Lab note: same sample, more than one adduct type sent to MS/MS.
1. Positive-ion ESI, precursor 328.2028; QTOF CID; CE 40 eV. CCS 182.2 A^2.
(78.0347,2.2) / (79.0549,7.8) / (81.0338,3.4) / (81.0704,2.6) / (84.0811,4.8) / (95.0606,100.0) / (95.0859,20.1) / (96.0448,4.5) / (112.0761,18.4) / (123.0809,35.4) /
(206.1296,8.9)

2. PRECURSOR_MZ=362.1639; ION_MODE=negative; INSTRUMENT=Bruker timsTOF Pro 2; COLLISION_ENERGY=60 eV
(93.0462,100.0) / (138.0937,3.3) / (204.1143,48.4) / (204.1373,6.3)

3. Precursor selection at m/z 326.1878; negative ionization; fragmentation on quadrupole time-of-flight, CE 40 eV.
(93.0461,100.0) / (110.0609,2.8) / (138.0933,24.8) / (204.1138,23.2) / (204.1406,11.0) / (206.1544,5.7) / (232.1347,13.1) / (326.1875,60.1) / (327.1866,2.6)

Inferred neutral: 327.1955 from 328.2028 as [M+H]+; 327.1945 from 362.1639 as [M+Cl]-; 327.1951 from 326.1878 as [M-H]-
formula: C19H25N3O2
fragments: from the [M+Cl]- precursor, 204.1143 C11H14N3O-, 138.0937 C8H12NO-, 93.0462 C5H5N2-
smiles: N1(C(=O)C2C3CCCCC32)CCC(C(=O)Nc2ccncc2)CC1
